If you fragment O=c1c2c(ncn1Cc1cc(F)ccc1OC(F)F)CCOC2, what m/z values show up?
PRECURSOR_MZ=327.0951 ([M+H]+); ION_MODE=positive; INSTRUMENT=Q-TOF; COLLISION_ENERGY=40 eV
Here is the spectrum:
(101.0195 : 22), (109.0451 : 302), (124.0399 : 24), (125.0401 : 159), (127.0358 : 999), (175.0372 : 314)
Collision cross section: 168.1
